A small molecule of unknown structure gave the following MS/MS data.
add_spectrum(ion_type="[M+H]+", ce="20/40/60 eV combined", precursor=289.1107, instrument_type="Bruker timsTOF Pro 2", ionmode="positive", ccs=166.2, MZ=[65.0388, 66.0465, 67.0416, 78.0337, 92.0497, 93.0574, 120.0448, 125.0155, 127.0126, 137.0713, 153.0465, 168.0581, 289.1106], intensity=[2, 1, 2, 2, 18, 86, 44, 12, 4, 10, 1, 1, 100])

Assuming [M+H]+, what neutral mass results? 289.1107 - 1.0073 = 288.1034 Da.
Candidate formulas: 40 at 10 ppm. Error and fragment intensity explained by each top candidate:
C11H14F2N4O3 +0.1 ppm, 100%
C16H17ClN2O +1.7 ppm, 98%
C12H18FN2O3P -1.7 ppm, 100%
C15H17N2O2P +2.3 ppm, 98%
Fragment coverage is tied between C16H17ClN2O and C11H14F2N4O3; the assignment is C16H17ClN2O (+1.7 ppm, RDBE 9).
Main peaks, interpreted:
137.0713 C7H9N2O+, loss of C9H9Cl
125.0155 C7H6Cl+, loss of C9H12N2O; chlorobenzyl
120.0448 C7H6NO+, loss of C9H12ClN
93.0574 C6H7N+, loss of C10H11ClNO
92.0497 C6H6N+, loss of C10H12ClNO
The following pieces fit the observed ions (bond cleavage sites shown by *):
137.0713 *NC(=O)Cc1cccnc1
125.0155 *Cc1ccccc1Cl
120.0448 *C(=O)Cc1cccnc1
93.0574 *Cc1cccnc1
Formula C16H17ClN2O - structure C(c1ccccc1Cl)C(C)NC(=O)Cc1cccnc1.
